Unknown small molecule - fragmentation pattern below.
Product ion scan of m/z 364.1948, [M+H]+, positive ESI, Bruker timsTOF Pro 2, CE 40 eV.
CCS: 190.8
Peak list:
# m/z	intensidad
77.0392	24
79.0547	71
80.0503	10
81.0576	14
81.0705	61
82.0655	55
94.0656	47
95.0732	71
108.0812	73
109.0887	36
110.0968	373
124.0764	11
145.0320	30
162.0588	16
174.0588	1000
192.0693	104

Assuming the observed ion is [M+H]+, M is 364.1948 - 1.0073 = 363.1875 Da.
Of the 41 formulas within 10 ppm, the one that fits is C20H29NO3S (+2.0 ppm, RDBE 7).
Fragments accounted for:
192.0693 C7H14NO3S+, loss of C13H16
174.0588 C7H12NO2S+, loss of C13H18O
110.0968 C7H12N+, loss of C13H18O3S
108.0812 C7H10N+, loss of C13H20O3S
79.0547 C6H7+, loss of C14H23NO3S
Structure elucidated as O=S1(=O)CCC(O)(CN2CC3(CCCCC3)C2c2ccccc2)CC1; its formula is C20H29NO3S.
Configuration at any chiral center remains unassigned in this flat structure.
